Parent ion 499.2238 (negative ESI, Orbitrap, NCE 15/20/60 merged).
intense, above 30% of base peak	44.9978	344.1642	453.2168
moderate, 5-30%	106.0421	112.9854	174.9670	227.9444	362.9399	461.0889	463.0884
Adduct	[M+HCOO]-
Formula	C29H30N2O3
Smiles	Cc1ccc(C(NC(=O)Cc2ccc(OCc3c(C)noc3C)cc2)c2ccccc2)c(C)c1
